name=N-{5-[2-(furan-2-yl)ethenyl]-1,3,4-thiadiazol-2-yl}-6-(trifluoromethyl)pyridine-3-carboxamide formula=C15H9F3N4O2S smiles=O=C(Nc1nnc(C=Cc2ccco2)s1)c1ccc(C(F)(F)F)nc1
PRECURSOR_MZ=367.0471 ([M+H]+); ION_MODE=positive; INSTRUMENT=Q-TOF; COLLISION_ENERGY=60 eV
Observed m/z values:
{75.0054 2, 92.0499 4, 96.0251 11, 120.0449 4, 126.0156 15, 146.0218 100 "C6H3F3N+", 174.0176 16}
